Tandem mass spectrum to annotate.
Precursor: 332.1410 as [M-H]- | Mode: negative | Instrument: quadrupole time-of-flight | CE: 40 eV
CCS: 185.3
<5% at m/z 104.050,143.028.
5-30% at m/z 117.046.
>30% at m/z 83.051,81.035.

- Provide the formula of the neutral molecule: C20H19N3O2
- Translate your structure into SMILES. N#Cc1cccc(NC(=O)C(c2ccccc2)N2CCCCC2=O)c1
